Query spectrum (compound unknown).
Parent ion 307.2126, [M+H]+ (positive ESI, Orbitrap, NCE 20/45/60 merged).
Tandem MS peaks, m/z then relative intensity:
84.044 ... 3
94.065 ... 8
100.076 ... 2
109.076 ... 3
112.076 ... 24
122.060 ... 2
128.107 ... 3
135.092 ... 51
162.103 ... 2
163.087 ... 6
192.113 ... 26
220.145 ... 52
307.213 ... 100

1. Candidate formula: C16H26N4O2
2. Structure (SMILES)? Cc1nc2c([nH]1)CC(C(=O)NCCCN1CCOCC1)CC2
